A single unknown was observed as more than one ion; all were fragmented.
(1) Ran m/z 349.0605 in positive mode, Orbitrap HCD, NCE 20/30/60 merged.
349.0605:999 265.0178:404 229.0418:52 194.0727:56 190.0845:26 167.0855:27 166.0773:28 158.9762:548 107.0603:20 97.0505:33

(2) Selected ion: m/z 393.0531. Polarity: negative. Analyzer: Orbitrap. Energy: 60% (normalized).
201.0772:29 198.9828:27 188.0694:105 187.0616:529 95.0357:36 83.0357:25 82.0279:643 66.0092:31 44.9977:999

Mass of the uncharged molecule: 348.0532 from 349.0605 as [M+H]+, 348.0549 from 393.0531 as [M+HCOO]-.
{"formula": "C16H14Cl2N4O", "fragments": "from the [M+HCOO]- precursor, 187.0616 C9H7N4O-; 95.0357 C3H3N4-; 82.0279 C2H2N4-; 66.0092 C2N3-", "smiles": "Clc1cccc(Cl)c1COc1cccc(CNc2ncn[nH]2)c1"}
